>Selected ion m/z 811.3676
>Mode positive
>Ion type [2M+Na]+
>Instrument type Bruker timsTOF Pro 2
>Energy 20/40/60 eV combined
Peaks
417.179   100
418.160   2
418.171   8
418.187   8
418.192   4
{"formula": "C23H26N2O4", "rdbe": "12"}
